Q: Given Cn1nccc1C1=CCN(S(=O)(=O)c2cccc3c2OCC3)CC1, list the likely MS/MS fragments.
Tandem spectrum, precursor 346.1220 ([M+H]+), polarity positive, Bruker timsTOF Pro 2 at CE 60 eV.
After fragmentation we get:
80.0506	18
91.0552	15
95.0614	18
107.0612	14
119.0614	18
121.0772	50
135.0927	41
148.0878	100
